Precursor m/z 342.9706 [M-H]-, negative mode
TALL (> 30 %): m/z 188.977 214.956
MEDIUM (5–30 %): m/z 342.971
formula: C13H10Cl2N2O3S
fragments: 214.956 C8H4ClO3S-
rdbe: 9
groups: amide; sulfone; benzene ring; pyridine; aryl chloride
smiles: O=C(CS(=O)(=O)c1ccc(Cl)cc1)Nc1ccc(Cl)cn1
instrument: Orbitrap ID-X
collision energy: NCE 20
